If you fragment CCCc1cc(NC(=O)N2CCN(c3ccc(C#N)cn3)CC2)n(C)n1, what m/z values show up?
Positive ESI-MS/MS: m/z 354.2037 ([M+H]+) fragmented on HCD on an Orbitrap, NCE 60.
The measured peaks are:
| m/z | rel. int. | ion |
|---|---|---|
| 166.0976 | 100 | C8H12N3O+ |
| 124.0504 | 94 | C5H6N3O+ |
| 146.0713 | 9 | C8H8N3+ |
| 137.0584 | 6 | C6H7N3O+ |
| 96.0554 | 4 | C4H6N3+ |
| 41.0385 | 2 | C3H5+ |
